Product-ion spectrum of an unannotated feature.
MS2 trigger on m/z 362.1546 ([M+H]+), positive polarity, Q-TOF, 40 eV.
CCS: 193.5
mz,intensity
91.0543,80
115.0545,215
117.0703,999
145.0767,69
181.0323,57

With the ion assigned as [M+H]+, the free molecule has mass 362.1546 - 1.0073 = 361.1473.
Candidates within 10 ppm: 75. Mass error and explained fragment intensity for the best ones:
C13H18F3N7O2 -0.2 ppm, 100%
C18H21ClFN5 +1.0 ppm, 100%
C18H23N3O3S +3.6 ppm, 100%
The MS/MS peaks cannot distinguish C18H23N3O3S from C13H18F3N7O2. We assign C18H23N3O3S (+3.6 ppm error, RDBE 9).
Assign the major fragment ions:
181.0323 C9H9O2S+, loss of C9H15N3O
145.0767 C9H9N2+, loss of C9H15NO3S
117.0703 C9H9+, loss of C9H15N3O3S
115.0545 C9H7+, loss of C9H17N3O3S
91.0543 C7H7+, loss of C11H17N3O3S; benzyl/tropylium
Give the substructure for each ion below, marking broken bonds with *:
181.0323 *S(=O)(=O)c1ccc2c(c1)CCC2
117.0703 *c1ccc2c(c1)CCC2
115.0545 *c1ccc2c(c1)CCC2
Which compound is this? N-[5-(cyclohexylmethyl)-1,3,4-oxadiazol-2-yl]-2,3-dihydro-1H-indene-5-sulfonamide, C18H23N3O3S, SMILES O=S(=O)(Nc1nnc(CC2CCCCC2)o1)c1ccc2c(c1)CCC2.
